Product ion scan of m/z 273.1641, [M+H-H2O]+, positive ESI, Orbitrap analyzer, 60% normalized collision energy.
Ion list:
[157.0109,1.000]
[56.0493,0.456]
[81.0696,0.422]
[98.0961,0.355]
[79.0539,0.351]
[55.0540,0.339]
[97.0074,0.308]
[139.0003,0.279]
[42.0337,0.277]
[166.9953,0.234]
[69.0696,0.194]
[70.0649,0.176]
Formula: C13H26N2O3S
Groups: alcohol, sulfonamide, piperidine
Smiles: C1CCCC1(O)CN(C)S(=O)(=O)N1CCC(C)CC1
